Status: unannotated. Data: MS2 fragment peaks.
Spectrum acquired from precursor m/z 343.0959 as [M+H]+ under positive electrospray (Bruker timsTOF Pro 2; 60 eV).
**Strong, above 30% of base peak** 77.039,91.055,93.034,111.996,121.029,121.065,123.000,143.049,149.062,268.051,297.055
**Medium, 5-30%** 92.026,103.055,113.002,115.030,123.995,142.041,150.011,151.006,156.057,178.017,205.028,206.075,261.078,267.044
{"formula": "C17H15ClN4O2", "smiles": "CCOc1cccc(C(=O)Nc2ccn(-c3ncccc3Cl)n2)c1", "name": "N-[1-(3-chloropyridin-2-yl)-1H-pyrazol-3-yl]-3-ethoxybenzamide"}
